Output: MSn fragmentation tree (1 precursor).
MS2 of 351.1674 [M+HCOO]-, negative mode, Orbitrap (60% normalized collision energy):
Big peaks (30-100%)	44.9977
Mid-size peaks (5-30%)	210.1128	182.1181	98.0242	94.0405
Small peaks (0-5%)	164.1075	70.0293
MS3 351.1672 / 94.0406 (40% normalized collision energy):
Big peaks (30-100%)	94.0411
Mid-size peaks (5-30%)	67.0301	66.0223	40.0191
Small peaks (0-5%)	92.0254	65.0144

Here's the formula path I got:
C16H23N4O5-, minus C12H19NO5 gives C4H4N3-
{"formula": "C15H22N4O3", "smiles": "O=C(NC1CCC(CO)CC1)C1CC(=O)N(c2cn[nH]c2)C1"}
